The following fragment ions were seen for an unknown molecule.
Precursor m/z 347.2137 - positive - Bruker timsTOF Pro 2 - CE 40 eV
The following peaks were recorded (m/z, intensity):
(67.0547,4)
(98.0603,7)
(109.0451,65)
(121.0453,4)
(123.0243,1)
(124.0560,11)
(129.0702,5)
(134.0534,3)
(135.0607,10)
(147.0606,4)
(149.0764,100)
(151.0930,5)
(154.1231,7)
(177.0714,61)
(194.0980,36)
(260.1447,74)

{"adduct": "[M+H]+", "formula": "C20H27FN2O2", "smiles": "O=C(NC1CCCC1N1CCC(O)C1)C1(Cc2ccc(F)cc2)CC1"}
